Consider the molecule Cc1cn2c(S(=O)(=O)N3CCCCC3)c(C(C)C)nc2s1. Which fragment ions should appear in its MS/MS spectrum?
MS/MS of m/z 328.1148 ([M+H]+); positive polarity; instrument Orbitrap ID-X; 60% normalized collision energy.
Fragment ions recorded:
mass_to_charge = 73.011 h = 3
mass_to_charge = 84.081 h = 12 id = C5H10N+
mass_to_charge = 139.033 h = 36 id = C6H7N2S+
mass_to_charge = 152.040 h = 11
mass_to_charge = 165.048 h = 100 id = C8H9N2S+
mass_to_charge = 166.056 h = 10 id = C8H10N2S+
mass_to_charge = 167.064 h = 5 id = C8H11N2S+
mass_to_charge = 179.064 h = 36 id = C9H11N2S+
mass_to_charge = 180.072 h = 3 id = C9H12N2S+
mass_to_charge = 181.080 h = 35 id = C9H13N2S+
mass_to_charge = 328.115 h = 9 id = C14H22N3O2S2+
